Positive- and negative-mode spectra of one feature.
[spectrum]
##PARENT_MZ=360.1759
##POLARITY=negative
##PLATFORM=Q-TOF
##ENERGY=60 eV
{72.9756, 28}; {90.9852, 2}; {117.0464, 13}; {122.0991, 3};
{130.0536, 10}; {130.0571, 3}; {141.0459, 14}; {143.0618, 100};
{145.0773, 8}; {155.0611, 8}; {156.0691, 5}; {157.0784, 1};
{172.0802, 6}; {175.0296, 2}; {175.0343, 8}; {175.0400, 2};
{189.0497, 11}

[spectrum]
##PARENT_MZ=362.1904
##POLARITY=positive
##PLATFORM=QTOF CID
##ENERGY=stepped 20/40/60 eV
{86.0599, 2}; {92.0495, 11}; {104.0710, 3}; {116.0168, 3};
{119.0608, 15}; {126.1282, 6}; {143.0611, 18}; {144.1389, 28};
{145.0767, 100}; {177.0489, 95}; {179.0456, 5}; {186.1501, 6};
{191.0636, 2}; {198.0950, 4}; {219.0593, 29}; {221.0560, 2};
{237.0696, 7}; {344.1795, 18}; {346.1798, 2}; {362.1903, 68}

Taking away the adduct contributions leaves 361.1832 from 360.1759 as [M-H]-; 361.1831 from 362.1904 as [M+H]+.
formula: C19H27N3O2S
fragments: from the [M-H]- precursor, 189.0497 C10H9N2S-, 143.0618 C9H7N2-, 130.0536 C8H6N2-, 117.0464 C7H5N2-, 72.9756 C2HOS-
smiles: CC(SCC(=O)N(CCO)C1CCCCC1)c1nc2ccccc2[nH]1
